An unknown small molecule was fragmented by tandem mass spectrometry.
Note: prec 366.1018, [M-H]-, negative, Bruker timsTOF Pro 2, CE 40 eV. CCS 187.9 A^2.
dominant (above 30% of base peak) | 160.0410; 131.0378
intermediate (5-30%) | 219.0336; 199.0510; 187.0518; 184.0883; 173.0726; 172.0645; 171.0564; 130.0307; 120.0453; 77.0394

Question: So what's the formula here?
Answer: C20H18ClN3O2
Question: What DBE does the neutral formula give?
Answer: 13
Question: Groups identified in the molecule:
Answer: urea, benzene ring, aryl chloride
Question: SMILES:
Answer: Cc1noc(-c2ccccc2)c1NC(=O)N1CCc2c(Cl)cccc2C1
Question: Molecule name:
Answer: 5-chloro-N-(3-methyl-5-phenyl-1,2-oxazol-4-yl)-1,2,3,4-tetrahydroisoquinoline-2-carboxamide
